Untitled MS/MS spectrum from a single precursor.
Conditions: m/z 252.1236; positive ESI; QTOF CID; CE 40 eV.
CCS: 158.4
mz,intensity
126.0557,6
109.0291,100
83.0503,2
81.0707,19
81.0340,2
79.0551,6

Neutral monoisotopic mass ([M+H]+): 252.1236 - 1.0073 = 251.1163 Da
Of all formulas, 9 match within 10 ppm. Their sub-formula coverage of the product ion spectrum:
C13H17NO4 +2.3 ppm, 100%
C10H18FNO5 -2.3 ppm, 98%
C7H18N5O3P +6.4 ppm, 26%
C11H14FN5O -7.6 ppm, 21%
The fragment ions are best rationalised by C13H17NO4 (delta +2.3 ppm, RDBE 6).
Diagnostic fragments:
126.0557 C6H8NO2+, loss of C7H10O2
109.0291 C6H5O2+, loss of C7H13NO2
81.0707 C6H9+, loss of C7H9NO4
79.0551 C6H7+, loss of C7H11NO4
Here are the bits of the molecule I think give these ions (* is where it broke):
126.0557 *NC(=O)c1occc1C
109.0291 *C(=O)c1occc1C
81.0707 *C1CCC(*)CC1
79.0551 *C1CCC(*)CC1
So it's Cc1ccoc1C(=O)NC1CCC(C(=O)O)CC1, which fits C13H17NO4.
